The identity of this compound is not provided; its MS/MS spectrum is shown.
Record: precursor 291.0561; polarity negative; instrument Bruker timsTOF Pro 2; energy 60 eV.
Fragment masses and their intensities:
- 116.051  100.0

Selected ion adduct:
[M-H]-
Computed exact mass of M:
292.0630
Report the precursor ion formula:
C12H11N4O3S-
Assign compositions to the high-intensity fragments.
116.051 C8H6N-
Assignment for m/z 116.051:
C8H6N-
What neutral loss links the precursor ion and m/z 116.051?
C4H5N3O3S
Q: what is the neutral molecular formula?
C12H12N4O3S
Double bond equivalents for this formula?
9
Which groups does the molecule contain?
nitrile, sulfonamide, benzene ring
Any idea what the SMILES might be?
CCc1nc(NS(=O)(=O)Cc2ccc(C#N)cc2)no1
